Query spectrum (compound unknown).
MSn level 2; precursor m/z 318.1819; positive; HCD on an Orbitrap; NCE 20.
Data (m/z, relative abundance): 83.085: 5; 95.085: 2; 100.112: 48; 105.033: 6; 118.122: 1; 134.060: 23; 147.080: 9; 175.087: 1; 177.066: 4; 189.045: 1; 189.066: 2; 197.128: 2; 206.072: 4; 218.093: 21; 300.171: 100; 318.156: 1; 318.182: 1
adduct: [M+H]+
formula: C17H23N3O3
smiles: Cc1noc(-c2ccccc2)c1NC(=O)NC(C)(C)C(C)(C)O
